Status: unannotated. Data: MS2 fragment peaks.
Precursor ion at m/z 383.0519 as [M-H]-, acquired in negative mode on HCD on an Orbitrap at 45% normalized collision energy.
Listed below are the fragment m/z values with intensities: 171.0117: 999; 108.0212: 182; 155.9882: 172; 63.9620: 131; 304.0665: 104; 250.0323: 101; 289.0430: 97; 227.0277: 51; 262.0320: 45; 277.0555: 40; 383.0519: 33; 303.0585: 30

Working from [M-H]-: M = 383.0519 + 1.0073 = 384.0592 Da.
Tolerance 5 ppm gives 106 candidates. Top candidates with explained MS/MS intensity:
C8H16ClF3N6O4S -0.7 ppm, 100%
C14H23Cl2N2O2PS -0.8 ppm, 95%
C18H18ClFO4S -1.7 ppm, 90%
C19H16N2O3S2 -2.8 ppm, 100%
Result: C19H16N2O3S2 (-2.8 ppm, RDBE 13). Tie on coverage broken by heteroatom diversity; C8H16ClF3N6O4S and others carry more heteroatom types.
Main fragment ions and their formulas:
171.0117 C7H7O3S-, loss of C12H8N2S
155.9882 C6H4O3S-, loss of C13H11N2S
63.9620 O2S-, loss of C19H15N2OS
Assigned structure COc1ccc(S(=O)(=O)Nc2cc(-c3csc(C#N)c3)ccc2C)cc1; molecular formula C19H16N2O3S2.
